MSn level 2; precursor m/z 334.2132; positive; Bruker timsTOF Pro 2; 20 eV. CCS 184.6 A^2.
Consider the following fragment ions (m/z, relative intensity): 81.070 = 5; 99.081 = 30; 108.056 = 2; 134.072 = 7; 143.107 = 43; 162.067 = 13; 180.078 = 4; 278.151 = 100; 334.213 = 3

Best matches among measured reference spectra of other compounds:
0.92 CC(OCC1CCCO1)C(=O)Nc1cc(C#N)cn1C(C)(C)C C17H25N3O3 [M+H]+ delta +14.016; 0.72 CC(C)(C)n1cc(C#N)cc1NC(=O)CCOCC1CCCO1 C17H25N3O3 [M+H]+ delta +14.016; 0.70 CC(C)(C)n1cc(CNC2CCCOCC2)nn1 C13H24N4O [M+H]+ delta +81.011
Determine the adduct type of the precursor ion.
[M+H]+
Anyone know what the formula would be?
C18H27N3O3
Major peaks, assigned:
278.151 C14H20N3O3+; 162.067 C8H8N3O+; 143.107 C8H15O2+; 134.072 C7H8N3+; 99.081 C6H11O+
Which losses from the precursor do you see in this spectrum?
C4H8 (butene) to 278.151
What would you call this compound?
N-(1-tert-butyl-4-cyano-1H-pyrrol-2-yl)-2-[(oxan-2-yl)methoxy]propanamide
Give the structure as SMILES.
CC(OCC1CCCCO1)C(=O)Nc1cc(C#N)cn1C(C)(C)C
